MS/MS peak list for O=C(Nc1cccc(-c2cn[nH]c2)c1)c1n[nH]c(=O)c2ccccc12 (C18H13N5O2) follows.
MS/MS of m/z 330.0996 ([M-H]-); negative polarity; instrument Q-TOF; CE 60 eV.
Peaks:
145.0406=100;102.0354=32;117.0467=26;184.0517=24;157.0402=16;127.0291=12;117.0342=12
Ion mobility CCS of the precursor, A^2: 185.6
